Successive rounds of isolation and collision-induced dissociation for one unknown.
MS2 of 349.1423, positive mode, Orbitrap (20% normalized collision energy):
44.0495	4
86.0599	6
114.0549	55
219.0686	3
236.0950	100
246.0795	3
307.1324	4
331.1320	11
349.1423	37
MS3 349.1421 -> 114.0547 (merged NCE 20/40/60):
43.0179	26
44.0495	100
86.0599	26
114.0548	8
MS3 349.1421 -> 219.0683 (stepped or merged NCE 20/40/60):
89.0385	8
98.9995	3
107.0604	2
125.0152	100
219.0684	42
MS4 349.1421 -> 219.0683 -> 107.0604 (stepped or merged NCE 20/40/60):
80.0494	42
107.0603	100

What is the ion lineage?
C17H22ClN4O2+ -(C12H14ClN3)-> C5H8NO2+
C17H22ClN4O2+ -(C5H10N2O2)-> C12H12ClN2+ -(C6H5Cl)-> C6H7N2+
ADDUCT	[M+H]+
FORMULA	C17H21ClN4O2
SMILES	CC(=O)N(C)CC(=O)NCCc1cn(Cc2ccc(Cl)cc2)cn1
